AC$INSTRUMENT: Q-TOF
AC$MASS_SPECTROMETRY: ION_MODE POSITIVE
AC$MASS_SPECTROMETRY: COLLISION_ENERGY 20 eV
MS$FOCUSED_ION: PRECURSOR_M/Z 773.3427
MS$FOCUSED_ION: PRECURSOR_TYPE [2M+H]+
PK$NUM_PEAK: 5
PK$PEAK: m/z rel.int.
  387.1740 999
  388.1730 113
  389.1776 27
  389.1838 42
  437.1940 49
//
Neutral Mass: 386.1664
Formula: C21H26N2O3S
